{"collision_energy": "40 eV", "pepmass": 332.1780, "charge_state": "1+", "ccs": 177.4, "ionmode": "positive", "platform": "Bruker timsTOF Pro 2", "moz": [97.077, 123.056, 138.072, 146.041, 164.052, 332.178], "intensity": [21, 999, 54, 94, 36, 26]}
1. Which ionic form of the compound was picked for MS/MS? [M+H]+
2. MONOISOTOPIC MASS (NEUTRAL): 331.1696
3. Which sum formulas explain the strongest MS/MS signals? 164.052 C9H7FNO+; 146.041 C9H5FN+; 138.072 C8H9FN+
4. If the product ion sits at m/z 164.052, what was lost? C9H16N2O
5. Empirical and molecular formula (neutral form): C18H22FN3O2
6. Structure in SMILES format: Cc1c(C(=O)N2CC(c3cccc(F)c3)OCC2(C)C)cnn1C
